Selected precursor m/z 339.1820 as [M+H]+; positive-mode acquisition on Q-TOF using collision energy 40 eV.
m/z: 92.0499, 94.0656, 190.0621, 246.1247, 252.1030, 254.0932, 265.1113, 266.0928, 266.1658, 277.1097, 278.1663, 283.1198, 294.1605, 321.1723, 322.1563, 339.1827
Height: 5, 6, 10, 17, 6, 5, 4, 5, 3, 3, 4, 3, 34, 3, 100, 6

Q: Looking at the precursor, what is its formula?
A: C19H23N4O2+
Q: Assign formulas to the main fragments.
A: 322.1563 C19H20N3O2+, 294.1605 C18H20N3O+, 246.1247 C13H16N3O2+, 190.0621 C9H8N3O2+, 94.0656 C6H8N+
Q: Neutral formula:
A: C19H22N4O2
Q: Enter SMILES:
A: Cc1cccc(C(=O)Nc2ccc(C(N)=O)c(N3CCCCC3)c2)n1
